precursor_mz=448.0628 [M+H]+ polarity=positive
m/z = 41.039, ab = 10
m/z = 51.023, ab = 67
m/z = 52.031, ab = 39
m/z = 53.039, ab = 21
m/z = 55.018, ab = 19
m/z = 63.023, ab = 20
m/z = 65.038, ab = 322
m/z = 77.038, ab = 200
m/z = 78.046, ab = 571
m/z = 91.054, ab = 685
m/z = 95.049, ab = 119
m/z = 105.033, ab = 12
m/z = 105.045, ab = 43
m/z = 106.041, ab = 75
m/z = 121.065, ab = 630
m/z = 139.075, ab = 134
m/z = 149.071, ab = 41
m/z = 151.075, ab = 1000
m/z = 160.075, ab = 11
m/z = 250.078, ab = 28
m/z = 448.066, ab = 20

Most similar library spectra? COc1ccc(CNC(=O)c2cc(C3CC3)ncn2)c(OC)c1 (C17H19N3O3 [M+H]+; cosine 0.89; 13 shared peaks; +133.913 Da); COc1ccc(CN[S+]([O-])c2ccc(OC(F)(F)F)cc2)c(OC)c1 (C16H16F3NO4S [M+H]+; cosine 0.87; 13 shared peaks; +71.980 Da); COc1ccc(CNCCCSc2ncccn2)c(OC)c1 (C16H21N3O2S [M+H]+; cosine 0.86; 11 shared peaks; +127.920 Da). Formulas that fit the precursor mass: C19H17N3O6S2 (-0.8 ppm), C15H14FN3O12 (-1.4 ppm), C17H20Cl2F4NO2P (+2.3 ppm), C15H17ClF3NO9 (+2.5 ppm), C10H17F4N3O10S (-3.5 ppm); 167 CHNOPSFCl formulas within 5 ppm. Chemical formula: C19H17N3O6S2. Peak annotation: 151.075 C9H11O2+; 121.065 C8H9O+; 91.054 C7H7+. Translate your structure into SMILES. c1csc(N(Cc2ccc(OC)cc2OC)S(=O)(=O)c2ccc3[nH]c(=O)oc3c2)n1. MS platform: Orbitrap ID-X, MSn scans merged into one pseudo-MS2. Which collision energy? stepped or merged NCE 20/30/40/60.
